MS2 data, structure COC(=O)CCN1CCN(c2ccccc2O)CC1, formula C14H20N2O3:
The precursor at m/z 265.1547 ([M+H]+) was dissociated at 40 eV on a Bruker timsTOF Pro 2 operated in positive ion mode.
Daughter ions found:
ProductMz, rel. int.
70.0655, 81
91.0548, 17
106.0659, 15
120.0453, 71
136.0768, 53
148.0767, 97
176.0952, 100
191.1185, 50
